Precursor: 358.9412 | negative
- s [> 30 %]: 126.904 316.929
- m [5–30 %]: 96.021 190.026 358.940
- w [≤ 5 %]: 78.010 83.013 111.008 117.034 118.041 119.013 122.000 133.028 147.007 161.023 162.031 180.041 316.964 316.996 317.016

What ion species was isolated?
[M-H]-
Neutral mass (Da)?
359.9495
MolecularFormula:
C12H9IO5
Composition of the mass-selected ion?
C12H8IO5-
Q: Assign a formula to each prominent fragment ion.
316.929 C10H6IO4-, 190.026 C10H6O4-, 126.904 I-
Diagnostic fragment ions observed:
126.904 = iodide
DBE:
8
Any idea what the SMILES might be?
CC(=O)Oc1cc(O)c(I)c2oc(C)cc(=O)c12
MS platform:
Orbitrap ID-X
Which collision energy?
merged NCE 20/30/60
